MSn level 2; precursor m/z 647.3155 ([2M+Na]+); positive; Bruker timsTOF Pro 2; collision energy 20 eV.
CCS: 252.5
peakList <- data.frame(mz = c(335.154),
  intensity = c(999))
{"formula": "C19H21FN2O", "precursor_ion": "C38H42F2N4NaO2+"}
